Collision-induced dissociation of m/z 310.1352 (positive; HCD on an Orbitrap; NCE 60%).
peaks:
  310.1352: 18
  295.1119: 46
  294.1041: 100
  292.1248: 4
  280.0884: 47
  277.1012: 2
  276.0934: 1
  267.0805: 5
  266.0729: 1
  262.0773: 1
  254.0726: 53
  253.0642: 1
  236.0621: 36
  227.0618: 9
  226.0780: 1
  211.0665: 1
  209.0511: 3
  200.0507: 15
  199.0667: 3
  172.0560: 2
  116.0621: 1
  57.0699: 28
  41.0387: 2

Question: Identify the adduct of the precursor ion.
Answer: [M+H]+
Question: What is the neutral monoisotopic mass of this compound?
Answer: 309.1277
Question: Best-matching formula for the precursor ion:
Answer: C18H17FN3O+
Question: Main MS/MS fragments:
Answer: 295.1119 C17H14FN3O+, 294.1041 C17H13FN3O+, 280.0884 C16H11FN3O+, 254.0726 C14H9FN3O+, 236.0621 C14H7FN3+
Question: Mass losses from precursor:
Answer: CH3 (a methyl radical) to 295.1119; C4H8 (butene) to 254.0726
Question: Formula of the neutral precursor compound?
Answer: C18H16FN3O
Question: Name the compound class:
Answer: Isoquinolines and derivatives / Isoquinolones and derivatives
Question: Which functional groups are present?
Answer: benzene ring; pyridine; imidazole; aryl fluoride
Question: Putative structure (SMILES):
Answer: CC(C)(C)c1nc2c3cc[nH]c(=O)c3c3cc(F)ccc3c2[nH]1
Question: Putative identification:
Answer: Pyridone 6
